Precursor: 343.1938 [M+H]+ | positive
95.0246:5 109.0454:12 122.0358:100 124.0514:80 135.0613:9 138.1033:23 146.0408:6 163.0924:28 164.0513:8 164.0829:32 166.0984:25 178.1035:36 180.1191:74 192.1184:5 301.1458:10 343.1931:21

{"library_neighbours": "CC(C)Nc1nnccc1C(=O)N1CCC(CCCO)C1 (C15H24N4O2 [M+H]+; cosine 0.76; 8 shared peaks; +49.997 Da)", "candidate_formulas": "C19H23FN4O (+2.7 ppm), C11H27FN6O3S (+4.6 ppm), C15H29ClF2N2O2 (-6.0 ppm), C14H26N6O2S (+8.0 ppm), C12H28FN4O4P (+9.7 ppm); 41 CHNOPSFCl formulas within 10 ppm", "formula": "C19H23FN4O", "fragments": "180.1191 C11H15FN+, 178.1035 C11H13FN+, 164.0829 C8H10N3O+, 124.0514 C5H6N3O+, 122.0358 C5H4N3O+", "diagnostic_ions": "109.0454 = fluorobenzyl", "groups": "amide; benzene ring; pyrrolidine; pyrazole; aryl fluoride", "smiles": "c1cc(C2CC(C)N(C(=O)c3cnn4c3NCC(C)C4)C2)ccc1F", "name": "4-(4-fluorophenyl)-2-methyl-1-{6-methyl-4H,5H,6H,7H-pyrazolo[1,5-a]pyrimidine-3-carbonyl}pyrrolidine", "instrument": "Bruker timsTOF Pro 2", "collision_energy": "40 eV", "ccs": "189.7"}
